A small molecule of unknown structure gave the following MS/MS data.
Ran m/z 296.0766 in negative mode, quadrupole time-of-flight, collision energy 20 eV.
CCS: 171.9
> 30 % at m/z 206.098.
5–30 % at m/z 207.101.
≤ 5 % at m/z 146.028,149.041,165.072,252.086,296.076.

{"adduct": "[M-H]-", "neutral_mass": "297.0835", "formula": "C14H16FNO3S", "smiles": "O=C(CCc1ccc(F)cc1)NC1(C(=O)O)CCSC1"}
